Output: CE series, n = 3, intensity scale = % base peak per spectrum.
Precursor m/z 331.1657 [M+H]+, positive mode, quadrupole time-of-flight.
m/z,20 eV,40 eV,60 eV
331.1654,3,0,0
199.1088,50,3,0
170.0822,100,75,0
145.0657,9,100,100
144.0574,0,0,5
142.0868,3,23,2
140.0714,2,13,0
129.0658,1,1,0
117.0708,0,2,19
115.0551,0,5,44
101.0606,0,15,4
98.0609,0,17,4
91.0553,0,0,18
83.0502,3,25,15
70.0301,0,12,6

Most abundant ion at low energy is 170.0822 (C8H12NO3+); at high energy it is 145.0657 (C10H9O+).
Formula	C18H22N2O4
Smiles	c1(C)oc2ccccc2c1CNC(=O)N1CCOC2(CCOC2)C1
